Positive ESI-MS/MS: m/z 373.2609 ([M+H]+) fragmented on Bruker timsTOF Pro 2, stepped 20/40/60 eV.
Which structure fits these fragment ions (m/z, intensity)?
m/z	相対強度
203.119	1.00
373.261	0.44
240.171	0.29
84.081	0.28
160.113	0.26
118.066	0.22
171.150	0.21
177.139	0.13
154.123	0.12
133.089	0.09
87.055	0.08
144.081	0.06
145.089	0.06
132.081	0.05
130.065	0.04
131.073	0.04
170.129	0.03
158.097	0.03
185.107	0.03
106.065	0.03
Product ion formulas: 240.171 C12H22N3O2+, 203.119 C12H15N2O+, 160.113 C11H14N+, 118.066 C8H8N+, 84.081 C5H10N+. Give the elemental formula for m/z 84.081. C5H10N+. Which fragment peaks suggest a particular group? 84.081 = tetrahydropyridinium (piperidine type). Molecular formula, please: C21H32N4O2. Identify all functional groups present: amide; aniline nitrogen; urea; benzene ring; piperidine. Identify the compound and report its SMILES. O=C(C(C)C)N1CCC(NC(=O)NCCN2c3ccccc3CC2C)CC1.
